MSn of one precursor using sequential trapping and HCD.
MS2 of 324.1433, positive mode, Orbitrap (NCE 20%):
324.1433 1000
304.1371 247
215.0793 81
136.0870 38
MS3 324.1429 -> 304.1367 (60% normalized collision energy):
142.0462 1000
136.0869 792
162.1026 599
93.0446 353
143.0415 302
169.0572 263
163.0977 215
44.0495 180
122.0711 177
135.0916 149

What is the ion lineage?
C15H17F3N5+ -(FH)-> C15H16F2N5+
ADDUCT: [M+H]+
FORMULA: C15H16F3N5
SMILES: Cc1cncnc1N1CCN(c2ccc(C(F)(F)F)cn2)CC1
